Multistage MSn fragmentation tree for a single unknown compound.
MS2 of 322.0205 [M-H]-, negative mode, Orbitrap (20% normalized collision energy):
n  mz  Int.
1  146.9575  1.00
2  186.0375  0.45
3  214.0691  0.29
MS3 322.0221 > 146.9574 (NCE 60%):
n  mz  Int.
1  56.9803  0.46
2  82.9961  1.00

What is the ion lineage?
C14H12NO4S2- -(C10H9NO2)-> C4H3O2S2-
formula: C14H13NO4S2
smiles: O=C(O)c1sccc1S(=O)(=O)N1CCCc2ccccc21
